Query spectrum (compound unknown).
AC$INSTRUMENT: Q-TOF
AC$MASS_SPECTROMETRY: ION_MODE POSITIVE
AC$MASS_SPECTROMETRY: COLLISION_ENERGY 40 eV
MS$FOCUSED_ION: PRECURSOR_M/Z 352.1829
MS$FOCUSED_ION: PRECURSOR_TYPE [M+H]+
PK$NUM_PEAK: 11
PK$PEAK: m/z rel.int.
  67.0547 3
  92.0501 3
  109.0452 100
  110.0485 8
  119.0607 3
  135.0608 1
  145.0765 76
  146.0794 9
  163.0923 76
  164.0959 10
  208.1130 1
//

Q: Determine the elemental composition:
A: C21H22FN3O
Q: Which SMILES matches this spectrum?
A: CC(NC(=O)C1(c2ccc(F)cc2)CCCC1)c1nc2ccccc2[nH]1
